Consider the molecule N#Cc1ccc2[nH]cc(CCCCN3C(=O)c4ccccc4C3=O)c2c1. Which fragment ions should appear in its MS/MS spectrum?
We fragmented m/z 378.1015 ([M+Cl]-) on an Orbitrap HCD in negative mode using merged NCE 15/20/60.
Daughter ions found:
130.0164=10, 146.0239=100, 154.0523=3, 158.0112=33, 159.0192=7, 173.0349=10
342.1246=63
